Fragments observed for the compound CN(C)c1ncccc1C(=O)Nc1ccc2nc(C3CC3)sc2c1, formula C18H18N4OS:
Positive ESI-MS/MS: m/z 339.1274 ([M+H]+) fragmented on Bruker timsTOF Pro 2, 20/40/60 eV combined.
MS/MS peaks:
78.0347	11
80.0503	3
92.0500	4
94.0656	5
121.0766	11
122.0606	2
149.0715	100
339.1276	5
CCS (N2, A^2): 190.8
